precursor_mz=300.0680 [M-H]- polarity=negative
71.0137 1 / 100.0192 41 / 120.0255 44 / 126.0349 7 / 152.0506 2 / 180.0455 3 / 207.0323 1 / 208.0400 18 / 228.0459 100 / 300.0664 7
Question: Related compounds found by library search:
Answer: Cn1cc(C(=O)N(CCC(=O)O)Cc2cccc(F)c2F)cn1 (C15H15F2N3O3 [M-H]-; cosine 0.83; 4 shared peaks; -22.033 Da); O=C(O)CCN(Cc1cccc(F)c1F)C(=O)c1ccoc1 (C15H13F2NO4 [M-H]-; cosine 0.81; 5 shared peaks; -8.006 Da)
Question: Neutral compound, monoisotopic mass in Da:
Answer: 301.0750
Question: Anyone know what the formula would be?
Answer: C16H12FNO4
Question: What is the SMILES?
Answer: CC(Oc1ccc(Oc2ccc(C#N)cc2F)cc1)C(=O)O
Question: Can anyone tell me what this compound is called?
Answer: Cyhalofop
Question: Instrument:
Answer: Orbitrap ID-X
Question: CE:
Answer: NCE 15/20/60 merged
